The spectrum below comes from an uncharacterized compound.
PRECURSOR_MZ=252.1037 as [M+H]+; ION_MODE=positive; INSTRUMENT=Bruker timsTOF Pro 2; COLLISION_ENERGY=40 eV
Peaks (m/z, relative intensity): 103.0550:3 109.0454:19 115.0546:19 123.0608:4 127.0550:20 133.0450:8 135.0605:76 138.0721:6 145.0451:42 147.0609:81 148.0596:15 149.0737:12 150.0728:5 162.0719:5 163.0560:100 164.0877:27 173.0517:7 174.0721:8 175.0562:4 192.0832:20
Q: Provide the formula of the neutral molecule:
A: C13H14FNO3
Q: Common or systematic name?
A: rac-(3R,4S)-1-acetyl-4-(3-fluorophenyl)pyrrolidine-3-carboxylic acid
Q: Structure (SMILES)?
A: c1(F)cccc(C2CN(C(C)=O)CC2C(=O)O)c1
